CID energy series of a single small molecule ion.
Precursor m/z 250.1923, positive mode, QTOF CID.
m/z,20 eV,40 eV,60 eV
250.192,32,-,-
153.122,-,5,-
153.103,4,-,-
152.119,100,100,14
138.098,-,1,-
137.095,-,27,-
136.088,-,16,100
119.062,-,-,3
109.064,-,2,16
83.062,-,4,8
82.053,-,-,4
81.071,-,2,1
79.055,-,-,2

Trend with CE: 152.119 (C8H14N3+) dominant early, 136.088 (C7H10N3+) dominant late.
What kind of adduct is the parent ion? [M+H]+
Determine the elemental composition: C14H23N3O
Annotation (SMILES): Cc1cc(NC(=O)CCC(C)C)nc(C(C)C)n1
